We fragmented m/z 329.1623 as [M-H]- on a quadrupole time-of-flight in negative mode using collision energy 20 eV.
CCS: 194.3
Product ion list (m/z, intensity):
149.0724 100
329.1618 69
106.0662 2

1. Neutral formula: C17H22N4O3
2. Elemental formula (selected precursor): C17H21N4O3-
3. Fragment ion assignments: 149.0724 C8H9N2O-
4. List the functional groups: amide, benzene ring
5. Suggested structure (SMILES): CCCc1noc(CCCC(=O)Nc2ccc(C(N)=O)c(C)c2)n1
